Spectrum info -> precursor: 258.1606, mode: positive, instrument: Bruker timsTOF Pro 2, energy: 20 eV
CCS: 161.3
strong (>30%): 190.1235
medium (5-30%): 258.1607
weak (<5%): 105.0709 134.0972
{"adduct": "[M+H]+", "candidate_formulas": "C7H21ClFN7 (+0.9 ppm), C15H19N3O (+2.0 ppm), C12H20FN3O2 (-2.5 ppm); 8 CHNOPSFCl formulas within 10 ppm", "formula": "C15H19N3O", "fragments": "190.1235 C12H16NO+; 134.0972 C9H12N+; 105.0709 C8H9+", "rdbe": "8", "smiles": "Cc1ccc(CC(=O)NCCCn2ccnc2)cc1"}
